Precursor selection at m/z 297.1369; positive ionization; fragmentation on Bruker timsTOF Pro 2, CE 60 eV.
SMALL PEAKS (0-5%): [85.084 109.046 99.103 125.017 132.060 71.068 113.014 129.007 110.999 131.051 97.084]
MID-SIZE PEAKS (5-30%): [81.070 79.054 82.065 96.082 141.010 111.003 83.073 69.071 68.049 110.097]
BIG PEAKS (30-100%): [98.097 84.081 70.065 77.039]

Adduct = [M+H]+
Neutral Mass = 296.1292
Precursor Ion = C15H22ClN2O2+
Fragments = 98.097 C6H12N+; 84.081 C5H10N+; 70.065 C4H8N+
Formula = C15H21ClN2O2
Groups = amide; primary amine; benzene ring; piperidine; aryl chloride
Smiles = C(C)(N)C(=O)N1CCCC(COc2ccccc2Cl)C1
